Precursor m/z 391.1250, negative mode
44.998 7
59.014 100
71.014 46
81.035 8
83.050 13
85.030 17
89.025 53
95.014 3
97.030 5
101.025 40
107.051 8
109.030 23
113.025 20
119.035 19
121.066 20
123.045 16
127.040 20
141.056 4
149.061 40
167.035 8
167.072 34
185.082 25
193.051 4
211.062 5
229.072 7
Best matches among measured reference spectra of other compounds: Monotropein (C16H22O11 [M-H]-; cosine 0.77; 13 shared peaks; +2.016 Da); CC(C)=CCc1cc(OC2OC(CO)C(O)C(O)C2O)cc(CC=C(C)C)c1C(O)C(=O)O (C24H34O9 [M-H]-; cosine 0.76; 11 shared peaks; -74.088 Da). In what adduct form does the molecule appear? [M-H]-. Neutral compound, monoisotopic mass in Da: 392.1319. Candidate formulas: C16H24O11 (+1.1 ppm), C16H23F3N4S2 (+1.7 ppm), C13H16F4N8O2 (-2.4 ppm); 74 CHNOPSFCl formulas within 5 ppm. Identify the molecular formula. C16H24O11. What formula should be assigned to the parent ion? C16H23O11-. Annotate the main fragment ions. 149.061 C9H9O2-, 101.025 C4H5O3-, 89.025 C3H5O3-, 71.014 C3H3O2-, 59.014 C2H3O2-. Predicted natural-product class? Terpenoids / Monoterpenoids. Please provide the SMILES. CC1(O)CC(O)C2C(C(=O)O)=COC(OC3OC(CO)C(O)C(O)C3O)C21. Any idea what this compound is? Shanzhiside. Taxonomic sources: Gardenia jasminoides, Barleria lupulina, Phlomoides hamosa, Castilleja integra and others. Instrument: Orbitrap ID-X. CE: NCE 45%.
